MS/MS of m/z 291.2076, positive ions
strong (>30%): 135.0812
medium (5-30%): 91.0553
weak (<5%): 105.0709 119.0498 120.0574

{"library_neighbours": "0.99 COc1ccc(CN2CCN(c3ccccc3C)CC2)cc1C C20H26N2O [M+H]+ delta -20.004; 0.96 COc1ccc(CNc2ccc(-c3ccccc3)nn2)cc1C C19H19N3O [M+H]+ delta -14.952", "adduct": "[M+H]+", "candidate_formulas": "C10H26N8S (+0.7 ppm), C17H26N2O2 (+3.1 ppm), C16H31ClO2 (-3.2 ppm); 9 CHNOPSFCl formulas within 10 ppm", "formula": "C17H26N2O2", "fragments": "135.0812 C9H11O+, 91.0553 C7H7+", "diagnostic_ions": "91.0553 = benzyl/tropylium", "rdbe": "6", "groups": "amide; methoxy; tertiary amine; benzene ring; piperidine", "smiles": "C1CN(Cc2ccc(OC)c(C)c2)CCC1CNC(C)=O", "instrument": "Bruker timsTOF Pro 2", "collision_energy": "40 eV", "ccs": "172.3"}
